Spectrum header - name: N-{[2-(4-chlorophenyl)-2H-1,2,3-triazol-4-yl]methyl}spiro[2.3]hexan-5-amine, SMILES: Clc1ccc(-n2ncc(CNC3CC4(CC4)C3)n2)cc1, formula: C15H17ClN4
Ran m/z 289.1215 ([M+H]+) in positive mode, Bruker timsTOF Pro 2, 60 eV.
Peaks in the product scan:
30-100%: m/z 101.039, 102.047, 125.004
5-30%: m/z 74.016 [C6H2+], 75.024 [C6H3+], 90.035, 111.000 [C6H4Cl+], 137.016
0-5%: m/z 77.039 [C6H5+], 129.046 [C8H5N2+]
